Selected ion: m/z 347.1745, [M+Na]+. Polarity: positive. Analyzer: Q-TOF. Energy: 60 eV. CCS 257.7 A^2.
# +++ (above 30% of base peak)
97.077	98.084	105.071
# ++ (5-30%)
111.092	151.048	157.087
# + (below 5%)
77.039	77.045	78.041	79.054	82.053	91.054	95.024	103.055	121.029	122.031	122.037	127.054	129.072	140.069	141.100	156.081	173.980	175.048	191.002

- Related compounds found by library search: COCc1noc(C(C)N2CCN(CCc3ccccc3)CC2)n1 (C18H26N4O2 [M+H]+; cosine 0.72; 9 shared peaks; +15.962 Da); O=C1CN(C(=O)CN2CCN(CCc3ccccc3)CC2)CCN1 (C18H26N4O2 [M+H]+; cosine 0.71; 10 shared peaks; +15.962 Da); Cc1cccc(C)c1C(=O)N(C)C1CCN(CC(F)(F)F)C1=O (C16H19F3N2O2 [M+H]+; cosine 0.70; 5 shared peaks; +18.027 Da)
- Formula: C20H24N2O2
- Precursor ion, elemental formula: C20H24N2NaO2+
- Write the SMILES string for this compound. Cc1cccc(C2(NC(=O)Cn3cccc(C)c3=O)CCCC2)c1
